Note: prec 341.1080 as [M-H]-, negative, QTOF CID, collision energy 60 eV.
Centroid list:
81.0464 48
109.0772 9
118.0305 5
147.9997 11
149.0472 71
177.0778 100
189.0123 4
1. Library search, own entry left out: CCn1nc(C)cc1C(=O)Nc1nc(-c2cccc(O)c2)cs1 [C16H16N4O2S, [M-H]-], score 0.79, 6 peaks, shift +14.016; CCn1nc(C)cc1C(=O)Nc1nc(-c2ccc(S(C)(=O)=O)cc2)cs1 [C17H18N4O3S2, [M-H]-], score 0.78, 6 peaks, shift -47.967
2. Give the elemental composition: C17H18N4O2S
3. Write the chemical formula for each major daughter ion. 189.0123 C9H5N2OS-, 118.0305 C7H4NO-, 109.0772 C6H9N2-, 81.0464 C4H5N2-
4. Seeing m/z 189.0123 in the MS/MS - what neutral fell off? C8H12N2O
5. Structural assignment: CCn1nc(C)cc1C(=O)Nc1nc(-c2ccc(OC)cc2)cs1
6. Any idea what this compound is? 1-ethyl-N-[4-(4-methoxyphenyl)-1,3-thiazol-2-yl]-3-methyl-1H-pyrazole-5-carboxamide
